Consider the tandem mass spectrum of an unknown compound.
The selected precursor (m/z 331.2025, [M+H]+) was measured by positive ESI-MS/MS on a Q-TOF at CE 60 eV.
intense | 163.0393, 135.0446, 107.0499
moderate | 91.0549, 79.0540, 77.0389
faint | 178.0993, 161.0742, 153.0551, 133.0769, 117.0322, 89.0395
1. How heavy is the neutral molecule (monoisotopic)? 330.1943
2. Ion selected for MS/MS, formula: C19H27N2O3+
3. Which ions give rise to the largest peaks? 163.0393 C9H7O3+; 135.0446 C8H7O2+; 133.0769 C8H9N2+; 107.0499 C7H7O+; 91.0549 C7H7+; 89.0395 C7H5+; 79.0540 C6H7+; 77.0389 C6H5+
4. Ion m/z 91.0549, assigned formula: C7H7+
5. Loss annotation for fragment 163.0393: C10H20N2
6. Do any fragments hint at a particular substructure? 77.0389 = phenyl
7. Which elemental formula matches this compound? C19H26N2O3
8. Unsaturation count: 8
9. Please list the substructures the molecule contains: carboxylic acid, amide, tertiary amine, benzene ring, pyrrolidine
10. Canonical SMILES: Cc1cc(C(=O)O)ccc1C(=O)NC1CCN(C2CCCCC2)C1
